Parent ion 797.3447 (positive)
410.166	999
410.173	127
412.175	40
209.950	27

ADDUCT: [2M+Na]+
FORMULA: C18H24F3N3O3
INSTRUMENT: Bruker timsTOF Pro 2
COLLISION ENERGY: 60 eV
CCS: 272.5
